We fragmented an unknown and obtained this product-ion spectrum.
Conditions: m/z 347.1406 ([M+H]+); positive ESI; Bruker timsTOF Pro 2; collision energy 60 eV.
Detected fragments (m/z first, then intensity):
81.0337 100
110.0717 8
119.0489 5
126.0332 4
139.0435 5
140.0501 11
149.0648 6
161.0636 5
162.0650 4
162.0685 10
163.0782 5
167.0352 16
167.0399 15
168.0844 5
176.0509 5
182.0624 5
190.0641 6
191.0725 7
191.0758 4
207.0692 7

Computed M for [M+H]+: 347.1406 - 1.0073 = 346.1333
formula_candidates=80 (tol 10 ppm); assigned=C18H19FN2O4; error=+1.3 ppm; rdbe=10
Interpreting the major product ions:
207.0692 C11H10FNO2+, loss of C7H10NO2
176.0509 C10H7FNO+, loss of C8H13NO3
167.0399 C8H6FNO2+, loss of C10H14NO2
161.0636 C10H8FN+, loss of C8H12NO4
149.0648 C9H8FN+, loss of C9H12NO4
140.0501 C7H7FNO+, loss of C11H13NO3
139.0435 C7H6FNO+, loss of C11H14NO3
119.0489 C8H7O+, loss of C10H13FN2O3
81.0337 C5H5O+, loss of C13H15FN2O3
Structural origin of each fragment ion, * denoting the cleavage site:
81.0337 *Cc1ccco1
Our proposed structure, O(C)c1cc(F)ccc1N(C)C(=O)C1CC(=O)N(Cc2ccco2)C1, matches the formula C18H19FN2O4.
